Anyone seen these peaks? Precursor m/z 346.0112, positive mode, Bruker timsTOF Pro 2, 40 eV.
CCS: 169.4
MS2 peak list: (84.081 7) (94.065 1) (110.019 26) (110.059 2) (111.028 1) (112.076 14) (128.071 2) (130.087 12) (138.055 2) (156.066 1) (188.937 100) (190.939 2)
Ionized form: [M+H]+. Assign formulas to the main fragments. 188.937 C6H6BrS+, 130.087 C6H12NO2+, 112.076 C6H10NO+, 110.019 C6H6S+, 84.081 C5H10N+. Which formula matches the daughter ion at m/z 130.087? C6H12NO2+. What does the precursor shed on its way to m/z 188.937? C7H11NO3. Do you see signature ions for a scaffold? 84.081 = tetrahydropyridinium (piperidine type). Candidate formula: C13H16BrNO3S. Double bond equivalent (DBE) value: 6. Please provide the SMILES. CC(C(=O)N1CCC(C(=O)O)CC1)c1ccc(Br)s1.
